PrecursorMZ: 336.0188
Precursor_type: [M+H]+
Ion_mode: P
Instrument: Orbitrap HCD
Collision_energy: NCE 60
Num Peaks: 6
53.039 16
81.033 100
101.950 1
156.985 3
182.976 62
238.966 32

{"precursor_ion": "C16H12Cl2NO3+", "formula": "C16H11Cl2NO3", "name": "5-(3,4-dichlorophenyl)-N-(furan-2-ylmethyl)furan-2-carboxamide", "smiles": "O=C(NCc1ccco1)c1ccc(-c2ccc(Cl)c(Cl)c2)o1"}
